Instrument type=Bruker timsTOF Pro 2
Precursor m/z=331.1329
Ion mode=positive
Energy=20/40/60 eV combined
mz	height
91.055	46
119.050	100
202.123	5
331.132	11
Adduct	[M+H]+
Neutral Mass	330.1247
Fragments	202.123 C13H16NO+, 119.050 C8H7O+, 91.055 C7H7+
Formula	C17H19ClN4O
Rdbe	10
Smiles	Cc1ccc(C(=O)N2CCC(Nc3ncc(Cl)cn3)CC2)cc1
